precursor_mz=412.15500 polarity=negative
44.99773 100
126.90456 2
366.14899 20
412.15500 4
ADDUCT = [M+HCOO]-
CANDIDATE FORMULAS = C11H24F3N3O7 (+0.4 ppm), C17H25N3O4S (+0.6 ppm), C17H31ClFNS2 (-0.7 ppm), C14H23F2N3O6 (+3.6 ppm); 36 CHNOPSFCl formulas within 5 ppm
FORMULA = C17H25N3O4S
SMILES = CC(C)CNC(=O)C1CCN(C(=O)c2ccc(S(C)(=O)=O)nc2)CC1
INSTRUMENT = Orbitrap ID-X
COLLISION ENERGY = NCE 15%
